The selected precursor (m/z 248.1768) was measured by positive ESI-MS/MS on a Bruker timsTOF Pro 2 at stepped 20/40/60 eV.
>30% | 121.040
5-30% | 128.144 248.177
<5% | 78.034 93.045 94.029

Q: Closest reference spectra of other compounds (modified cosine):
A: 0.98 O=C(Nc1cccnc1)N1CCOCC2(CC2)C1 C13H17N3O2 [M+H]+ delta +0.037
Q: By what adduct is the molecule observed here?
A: [M+H]+
Q: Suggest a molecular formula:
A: C14H21N3O
Q: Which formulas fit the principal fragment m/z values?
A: 128.144 C8H18N+, 121.040 C6H5N2O+
Q: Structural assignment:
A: CC1CCCC(C)N(C(=O)Nc2cccnc2)C1
